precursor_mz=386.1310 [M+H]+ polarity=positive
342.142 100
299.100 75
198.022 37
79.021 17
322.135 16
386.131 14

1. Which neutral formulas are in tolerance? C20H17F2N3O3 (-0.2 ppm), C14H25ClFN3O4S (-0.3 ppm), C22H21ClFNO2 (-2.0 ppm), C16H29Cl2NO3S (-2.1 ppm), C9H20ClF4N7O3 (-3.9 ppm); 61 CHNOPSFCl formulas within 5 ppm
2. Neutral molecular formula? C20H17F2N3O3
3. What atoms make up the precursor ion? C20H18F2N3O3+
4. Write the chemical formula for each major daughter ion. 342.142 C19H18F2N3O+; 322.135 C19H17FN3O+; 299.100 C17H13F2N2O+; 198.022 C11H3FN2O+
5. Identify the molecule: Sarafloxacin
6. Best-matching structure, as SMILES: O=C(O)c1cn(-c2ccc(F)cc2)c2cc(N3CCNCC3)c(F)cc2c1=O
7. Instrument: Orbitrap ID-X
8. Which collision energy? NCE 30%
